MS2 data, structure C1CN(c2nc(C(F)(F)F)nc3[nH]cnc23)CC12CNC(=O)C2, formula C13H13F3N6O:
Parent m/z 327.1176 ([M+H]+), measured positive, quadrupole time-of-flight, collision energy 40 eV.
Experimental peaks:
• 96.081 : 0.087
• 119.036 : 0.142
• 124.076 : 0.124
• 139.087 : 0.173
• 169.032 : 0.176
• 196.044 : 0.157
• 204.050 : 0.176
• 216.050 : 0.417
• 254.065 : 0.075
• 256.081 : 0.136
• 268.081 : 0.272
• 287.105 : 0.140
• 298.092 : 0.132
• 307.112 : 0.368
• 327.119 : 1.000
